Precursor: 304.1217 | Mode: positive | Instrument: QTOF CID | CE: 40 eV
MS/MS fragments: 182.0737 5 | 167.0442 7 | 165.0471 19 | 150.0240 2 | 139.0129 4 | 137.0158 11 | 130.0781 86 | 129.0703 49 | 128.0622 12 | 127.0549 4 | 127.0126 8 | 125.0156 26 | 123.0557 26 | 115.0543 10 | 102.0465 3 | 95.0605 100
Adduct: [M+H]+
Neutral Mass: 303.1138
Precursor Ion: C16H19ClN3O+
Fragments: 165.0471 C10H10Cl+, 137.0158 C8H6Cl+, 130.0781 C10H10+, 129.0703 C10H9+, 128.0622 C10H8+, 125.0156 C7H6Cl+, 123.0557 C6H7N2O+, 95.0605 C5H7N2+
Diagnostic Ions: 125.0156 = chlorobenzyl
Formula: C16H18ClN3O
Rdbe: 9
Groups: amide; benzene ring; pyrazole; aryl chloride
Smiles: Cc1cc(CC(=O)NCC2(c3ccccc3Cl)CC2)n[nH]1
